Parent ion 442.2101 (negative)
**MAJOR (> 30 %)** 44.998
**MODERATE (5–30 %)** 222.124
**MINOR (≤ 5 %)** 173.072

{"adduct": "[M+HCOO]-", "candidate_formulas": "C21H27N5O3 (+1.3 ppm), C13H28F5N5O3 (+1.7 ppm), C13H31N7O5S (+2.9 ppm), C16H28ClN9O (+3.4 ppm), C19H24FN9 (-5.0 ppm); 29 CHNOPSFCl formulas within 5 ppm", "formula": "C21H27N5O3", "groups": "amide, urea, benzene ring, piperidine", "smiles": "CC(CNC(=O)N1CCC(NC(=O)C2CC2)CC1)c1nc(-c2ccccc2)no1", "instrument": "Orbitrap ID-X", "collision_energy": "NCE 15/20/60 merged"}
